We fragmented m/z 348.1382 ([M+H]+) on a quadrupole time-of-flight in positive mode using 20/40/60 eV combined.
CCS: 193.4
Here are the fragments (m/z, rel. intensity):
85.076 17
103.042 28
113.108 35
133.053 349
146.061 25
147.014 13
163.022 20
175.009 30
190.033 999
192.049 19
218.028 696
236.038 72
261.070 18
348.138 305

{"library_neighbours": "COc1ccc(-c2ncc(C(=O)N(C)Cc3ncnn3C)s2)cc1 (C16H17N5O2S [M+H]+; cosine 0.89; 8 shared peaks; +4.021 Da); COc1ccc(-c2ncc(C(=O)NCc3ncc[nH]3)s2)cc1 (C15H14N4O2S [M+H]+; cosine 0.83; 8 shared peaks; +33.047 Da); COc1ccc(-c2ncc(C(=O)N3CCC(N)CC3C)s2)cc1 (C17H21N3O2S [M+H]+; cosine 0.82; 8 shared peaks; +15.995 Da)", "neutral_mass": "347.1304", "formula": "C17H21N3O3S", "fragments": "218.028 C11H8NO2S+; 190.033 C10H8NOS+; 175.009 C9H5NOS+; 113.108 C6H13N2+", "groups": "amide; alcohol; methoxy; secondary amine; benzene ring; piperazine; thiazole", "smiles": "COc1ccc(-c2ncc(C(=O)N3CCNC(CCO)C3)s2)cc1"}
